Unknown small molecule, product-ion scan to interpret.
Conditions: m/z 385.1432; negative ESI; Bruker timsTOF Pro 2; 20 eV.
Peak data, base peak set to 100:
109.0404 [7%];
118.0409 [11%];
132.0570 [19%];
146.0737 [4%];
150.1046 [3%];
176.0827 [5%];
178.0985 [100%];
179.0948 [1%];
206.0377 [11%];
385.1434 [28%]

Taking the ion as [M-H]-, the neutral mass is 385.1432 + 1.0073 = 386.1505 Da.
10 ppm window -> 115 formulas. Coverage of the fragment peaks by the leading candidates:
C18H19FN6O3 +0.5 ppm, 100%
C19H23N4O3P -0.8 ppm, 100%
C15H24Cl2N8 +1.0 ppm, 100%
C16H21F3N6S +1.1 ppm, 100%
C20H23ClN4O2 -1.2 ppm, 100%
Fragment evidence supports C20H23ClN4O2 and C15H24Cl2N8 equally; accepted formula C20H23ClN4O2 at -1.2 ppm with RDBE 11.
Fragment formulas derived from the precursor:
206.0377 C11H9ClNO-, loss of C9H13N3O
178.0985 C9H12N3O-, loss of C11H10ClNO
132.0570 C7H6N3-, loss of C13H16ClNO2
118.0409 C6H4N3-, loss of C14H18ClNO2
109.0404 C5H5N2O-, loss of C15H17ClN2O
These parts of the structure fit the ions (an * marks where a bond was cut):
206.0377 *C(=O)NC(c1ccc(Cl)cc1)C1CC1
178.0985 *Nc1cccnc1N1CCOCC1
109.0404 *NC(=O)NC(*)C1CC1
It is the C20H23ClN4O2 compound drawn as O=C(Nc1cccnc1N1CCOCC1)NC(c1ccc(Cl)cc1)C1CC1.
